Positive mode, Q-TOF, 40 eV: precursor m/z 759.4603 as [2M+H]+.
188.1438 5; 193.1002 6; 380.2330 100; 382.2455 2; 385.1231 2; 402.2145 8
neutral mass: 379.2260
formula: C23H29N3O2
precursor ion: C46H59N6O4+
fragments: 380.2330 C23H30N3O2+; 188.1438 C13H18N+
groups: amide, benzene ring, piperidine, pyrrolidine, pyrimidine
smiles: Cc1nc(C(C)(C)C)[nH]c(=O)c1C(=O)N1C2CCC1CC(c1ccccc1)C2
